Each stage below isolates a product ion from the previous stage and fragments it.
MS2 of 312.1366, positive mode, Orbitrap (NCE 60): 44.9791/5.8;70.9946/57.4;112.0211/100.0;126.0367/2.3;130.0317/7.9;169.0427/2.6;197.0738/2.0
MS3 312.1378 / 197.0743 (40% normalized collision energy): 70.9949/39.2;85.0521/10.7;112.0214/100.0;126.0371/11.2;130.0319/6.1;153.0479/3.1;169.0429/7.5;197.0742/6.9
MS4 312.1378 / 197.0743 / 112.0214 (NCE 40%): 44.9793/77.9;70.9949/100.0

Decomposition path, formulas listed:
C14H22N3O3S+, minus C5H9NO2 gives C9H13N2OS+, minus C4H7NO gives C5H6NS+
Adduct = [M+H]+
Formula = C14H21N3O3S
Smiles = Cc1nc(CN2CCOC(C(=O)N3CCOCC3)C2)cs1
